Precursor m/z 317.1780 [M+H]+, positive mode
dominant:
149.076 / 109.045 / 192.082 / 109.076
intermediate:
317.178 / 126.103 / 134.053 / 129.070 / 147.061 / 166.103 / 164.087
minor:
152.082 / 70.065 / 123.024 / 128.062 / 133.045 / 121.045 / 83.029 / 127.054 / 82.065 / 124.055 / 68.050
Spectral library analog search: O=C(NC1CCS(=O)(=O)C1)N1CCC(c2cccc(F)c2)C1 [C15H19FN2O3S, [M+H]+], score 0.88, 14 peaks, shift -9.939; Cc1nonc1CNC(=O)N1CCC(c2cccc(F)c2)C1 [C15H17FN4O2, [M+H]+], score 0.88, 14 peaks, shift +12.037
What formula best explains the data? C17H21FN4O
Elemental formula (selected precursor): C17H22FN4O+
Please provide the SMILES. Cn1cc(CCNC(=O)N2CCCC2c2ccc(F)cc2)cn1
MS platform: Bruker timsTOF Pro 2
Which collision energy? 20/40/60 eV combined
CCS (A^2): 166.3
